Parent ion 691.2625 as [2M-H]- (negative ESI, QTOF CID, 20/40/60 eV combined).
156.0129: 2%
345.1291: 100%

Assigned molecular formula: C18H22N2O3S
Which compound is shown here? 2-(2-methylpropyl)-N-[(4-sulfamoylphenyl)methyl]benzamide
Structure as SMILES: CC(C)Cc1ccccc1C(=O)NCc1ccc(S(N)(=O)=O)cc1
